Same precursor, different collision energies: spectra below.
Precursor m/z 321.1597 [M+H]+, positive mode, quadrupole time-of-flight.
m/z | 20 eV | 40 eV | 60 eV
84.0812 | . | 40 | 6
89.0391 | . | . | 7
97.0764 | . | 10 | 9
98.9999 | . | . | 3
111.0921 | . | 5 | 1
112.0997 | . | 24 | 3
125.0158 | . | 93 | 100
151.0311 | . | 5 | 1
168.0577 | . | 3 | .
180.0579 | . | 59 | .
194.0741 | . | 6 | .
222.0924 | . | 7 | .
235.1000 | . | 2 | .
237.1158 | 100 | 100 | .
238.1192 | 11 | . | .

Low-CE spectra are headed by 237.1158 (C13H18ClN2+); high-CE spectra are headed by 125.0158 (C7H6Cl+).
1. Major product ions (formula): 237.1158 C13H18ClN2+; 180.0579 C10H11ClN+; 125.0158 C7H6Cl+; 112.0997 C6H12N2+; 97.0764 C5H9N2+; 84.0812 C5H10N+
2. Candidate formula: C15H21ClN6
3. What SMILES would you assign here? CC(c1nnnn1C)N1CCN(Cc2cccc(Cl)c2)CC1
4. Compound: 1-[(3-chlorophenyl)methyl]-4-[1-(1-methyl-1H-1,2,3,4-tetrazol-5-yl)ethyl]piperazine
